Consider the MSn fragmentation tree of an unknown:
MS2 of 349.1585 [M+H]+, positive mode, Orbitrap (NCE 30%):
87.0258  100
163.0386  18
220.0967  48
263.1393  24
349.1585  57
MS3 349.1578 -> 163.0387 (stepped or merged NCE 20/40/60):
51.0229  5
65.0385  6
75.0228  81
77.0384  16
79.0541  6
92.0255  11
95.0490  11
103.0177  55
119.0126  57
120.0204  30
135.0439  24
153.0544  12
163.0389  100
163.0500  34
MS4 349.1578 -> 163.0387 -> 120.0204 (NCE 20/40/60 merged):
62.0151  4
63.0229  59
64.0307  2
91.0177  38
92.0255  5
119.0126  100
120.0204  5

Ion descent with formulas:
C18H25N2O3S+ -(C9H18N2S)-> C9H7O3+ -(C2H3O)-> C7H4O2+
{"formula": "C18H24N2O3S", "smiles": "COC(=O)c1ccc(C(=O)N2CCCN(C3CCSC3)CC2)cc1"}
